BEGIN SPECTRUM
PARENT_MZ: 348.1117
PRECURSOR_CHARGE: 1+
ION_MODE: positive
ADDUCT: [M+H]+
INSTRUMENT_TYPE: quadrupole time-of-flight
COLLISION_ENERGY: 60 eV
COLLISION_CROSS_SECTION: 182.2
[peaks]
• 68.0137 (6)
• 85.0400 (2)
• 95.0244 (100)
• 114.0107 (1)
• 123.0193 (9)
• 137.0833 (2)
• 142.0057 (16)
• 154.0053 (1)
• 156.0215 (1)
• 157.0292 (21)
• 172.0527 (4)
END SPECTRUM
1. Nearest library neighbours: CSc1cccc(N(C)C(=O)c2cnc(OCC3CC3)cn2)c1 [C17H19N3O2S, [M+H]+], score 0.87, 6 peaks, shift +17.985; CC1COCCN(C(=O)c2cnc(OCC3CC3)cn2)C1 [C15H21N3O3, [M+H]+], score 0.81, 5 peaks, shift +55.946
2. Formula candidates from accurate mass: C10H18ClN9OS (+0.2 ppm), C17H18ClN3O3 (+2.2 ppm), C9H16F3N5O6 (-2.4 ppm), C23H13N3O (-4.1 ppm), C9H19F2N5O5S (-8.9 ppm); 83 CHNOPSFCl formulas within 10 ppm
3. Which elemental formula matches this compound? C17H18ClN3O3
4. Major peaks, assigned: 172.0527 C8H11ClNO+; 123.0193 C5H3N2O2+; 95.0244 C4H3N2O+
5. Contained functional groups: amide; methoxy; benzene ring; aryl chloride
6. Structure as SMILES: COc1ccc(Cl)cc1N(C)C(=O)c1cnc(OCC2CC2)cn1
